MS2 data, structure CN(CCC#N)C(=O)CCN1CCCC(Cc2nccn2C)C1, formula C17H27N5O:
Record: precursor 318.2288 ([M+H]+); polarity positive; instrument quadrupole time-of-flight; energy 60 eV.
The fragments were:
+++ (> 30 %): [96.081 [C6H10N+]	110.097 [C7H12N+]	121.077 [C7H9N2+]]
++ (5–30 %): [94.065 [C6H8N+]	95.060 [C5H7N2+]	135.092 [C8H11N2+]	149.108 [C9H13N2+]]
+ (≤ 5 %): [81.057 [C5H7N+]	82.065 [C5H8N+]	95.073 [C6H9N+]	109.076 [C6H9N2+]	133.077 [C8H9N2+]	147.092 [C9H11N2+]	161.108 [C10H13N2+]	163.124 [C10H15N2+]	192.150 [C11H18N3+]]
CCS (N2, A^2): 170.1
